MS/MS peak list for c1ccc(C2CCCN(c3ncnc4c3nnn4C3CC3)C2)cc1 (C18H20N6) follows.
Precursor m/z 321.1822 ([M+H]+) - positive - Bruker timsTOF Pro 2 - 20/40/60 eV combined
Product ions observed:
strong (>30%): 321.183 [C18H21N6+]
medium (5-30%): 91.055 [C7H7+] 107.061 115.055 [C9H7+] 117.070 [C9H9+] 128.063 [C10H8+] 265.146 293.177
Ion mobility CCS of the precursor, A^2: 179.2
